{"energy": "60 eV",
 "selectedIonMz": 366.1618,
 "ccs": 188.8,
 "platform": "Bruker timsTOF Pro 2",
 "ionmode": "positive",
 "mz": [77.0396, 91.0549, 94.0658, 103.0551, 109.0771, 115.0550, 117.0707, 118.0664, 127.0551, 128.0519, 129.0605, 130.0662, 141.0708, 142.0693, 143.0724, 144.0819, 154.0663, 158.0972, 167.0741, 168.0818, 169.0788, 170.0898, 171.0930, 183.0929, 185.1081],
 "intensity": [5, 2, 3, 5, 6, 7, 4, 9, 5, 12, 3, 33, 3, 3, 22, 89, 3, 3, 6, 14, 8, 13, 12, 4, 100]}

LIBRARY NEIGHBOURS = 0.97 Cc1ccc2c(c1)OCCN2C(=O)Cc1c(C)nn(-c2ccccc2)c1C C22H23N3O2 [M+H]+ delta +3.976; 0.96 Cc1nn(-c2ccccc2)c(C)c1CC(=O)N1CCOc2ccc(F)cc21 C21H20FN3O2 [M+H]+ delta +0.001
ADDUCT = [M+H]+
FORMULA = C21H20FN3O2
PRECURSOR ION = C21H21FN3O2+
RDBE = 13
NAME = 2-(3,5-dimethyl-1-phenyl-1H-pyrazol-4-yl)-1-(5-fluoro-3,4-dihydro-2H-1,4-benzoxazin-4-yl)ethan-1-one
SMILES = Cc1nn(-c2ccccc2)c(C)c1CC(=O)N1CCOc2cccc(F)c21
